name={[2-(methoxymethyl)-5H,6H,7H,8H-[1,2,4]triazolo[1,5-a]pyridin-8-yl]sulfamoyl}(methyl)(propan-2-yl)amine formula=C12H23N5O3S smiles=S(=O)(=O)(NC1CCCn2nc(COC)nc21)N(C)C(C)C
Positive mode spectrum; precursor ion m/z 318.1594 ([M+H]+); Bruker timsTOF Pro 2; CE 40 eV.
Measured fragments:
# M/Z;relative abundance
135.080;5
136.087;8
149.083;3
150.090;2
166.098;6
213.045;100
231.056;2
245.071;2
Ion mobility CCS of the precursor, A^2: 170.8
